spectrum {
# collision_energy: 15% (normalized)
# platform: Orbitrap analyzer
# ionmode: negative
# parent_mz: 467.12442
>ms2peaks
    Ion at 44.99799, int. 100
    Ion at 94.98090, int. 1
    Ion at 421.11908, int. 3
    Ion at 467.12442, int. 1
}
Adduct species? [M+HCOO]-. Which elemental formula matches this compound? C21H18F4N2O3. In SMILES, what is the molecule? O=C1NCC2(CCN(C(=O)C(F)(F)c3cc(F)cc(F)c3)CC2)Oc2ccccc21.
